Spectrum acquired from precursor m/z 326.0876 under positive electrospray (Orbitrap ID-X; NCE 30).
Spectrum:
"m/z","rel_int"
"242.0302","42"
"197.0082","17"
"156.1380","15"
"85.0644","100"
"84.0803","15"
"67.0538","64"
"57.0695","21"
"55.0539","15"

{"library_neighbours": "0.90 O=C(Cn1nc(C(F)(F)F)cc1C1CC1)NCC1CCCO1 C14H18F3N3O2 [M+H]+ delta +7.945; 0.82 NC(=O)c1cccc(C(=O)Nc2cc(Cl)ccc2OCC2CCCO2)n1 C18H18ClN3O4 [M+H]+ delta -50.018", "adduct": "[M+H]+", "neutral_mass": "325.0805", "formula": "C12H15ClF3N3O2", "fragments": "242.0302 C7H8ClF3N3O+, 197.0082 C6H5ClF3N2+, 85.0644 C5H9O+, 84.0803 C5H10N+, 67.0538 C5H7+, 57.0695 C4H9+, 55.0539 C4H7+", "diagnostic_ions": "57.0695 = butyl cation", "groups": "amide, pyrazole, trifluoromethyl, aryl chloride", "smiles": "Cc1c(Cl)c(C(F)(F)F)nn1CC(=O)NCC1CCCO1"}
